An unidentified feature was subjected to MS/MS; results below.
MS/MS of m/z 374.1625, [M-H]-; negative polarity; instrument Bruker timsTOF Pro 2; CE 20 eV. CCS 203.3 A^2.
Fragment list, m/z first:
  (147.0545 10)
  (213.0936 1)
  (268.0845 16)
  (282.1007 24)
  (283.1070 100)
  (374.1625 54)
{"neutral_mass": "375.1695", "precursor_ion": "C21H20N5O2-", "fragments": "283.1070 C14H13N5O2-, 282.1007 C14H12N5O2-, 268.0845 C13H10N5O2-", "formula": "C21H21N5O2", "smiles": "Cc1cc(NCc2ccc(OCc3ccccc3)c(OC)c2)n2ncnc2n1"}
